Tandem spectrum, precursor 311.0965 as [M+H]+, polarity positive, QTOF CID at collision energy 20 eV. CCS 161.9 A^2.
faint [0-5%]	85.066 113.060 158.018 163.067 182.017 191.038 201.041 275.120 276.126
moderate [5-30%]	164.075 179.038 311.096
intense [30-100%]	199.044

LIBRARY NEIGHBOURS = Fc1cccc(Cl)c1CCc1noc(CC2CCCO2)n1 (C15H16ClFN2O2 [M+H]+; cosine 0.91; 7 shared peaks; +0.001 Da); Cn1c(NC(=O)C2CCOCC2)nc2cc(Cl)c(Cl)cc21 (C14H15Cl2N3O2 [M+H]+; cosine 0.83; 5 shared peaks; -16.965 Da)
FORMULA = C15H16ClFN2O2
PRECURSOR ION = C15H17ClFN2O2+
NAME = 3-[2-(2-chloro-6-fluorophenyl)ethyl]-5-(oxan-3-yl)-1,2,4-oxadiazole
SMILES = Fc1cccc(Cl)c1CCc1noc(C2CCCOC2)n1
